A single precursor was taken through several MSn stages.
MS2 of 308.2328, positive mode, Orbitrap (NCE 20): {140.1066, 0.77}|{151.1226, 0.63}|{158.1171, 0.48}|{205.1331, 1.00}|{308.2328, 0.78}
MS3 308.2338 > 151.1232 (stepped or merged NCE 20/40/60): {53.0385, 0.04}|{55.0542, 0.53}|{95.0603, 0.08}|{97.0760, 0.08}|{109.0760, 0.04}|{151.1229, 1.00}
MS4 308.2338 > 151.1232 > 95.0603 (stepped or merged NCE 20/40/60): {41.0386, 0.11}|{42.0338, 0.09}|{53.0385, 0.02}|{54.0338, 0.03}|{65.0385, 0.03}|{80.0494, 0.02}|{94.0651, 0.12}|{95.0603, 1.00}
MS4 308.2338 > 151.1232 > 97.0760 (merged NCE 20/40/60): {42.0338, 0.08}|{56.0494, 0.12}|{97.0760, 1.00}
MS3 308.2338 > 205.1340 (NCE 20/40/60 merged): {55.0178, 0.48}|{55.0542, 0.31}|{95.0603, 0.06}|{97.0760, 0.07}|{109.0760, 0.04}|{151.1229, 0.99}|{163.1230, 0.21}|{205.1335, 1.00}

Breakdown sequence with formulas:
C17H30N3O2+ -(C8H15NO2)-> C9H15N2+ -(C4H8)-> C5H7N2+
C17H30N3O2+ -(C8H15NO2)-> C9H15N2+ -(C4H6)-> C5H9N2+
C17H30N3O2+ -(C5H13NO)-> C12H17N2O+
Adduct: [M+H]+
Formula: C17H29N3O2
Smiles: C=C(C)Cc1c(C)nn(CCC(=O)NC(CO)C(C)C)c1C
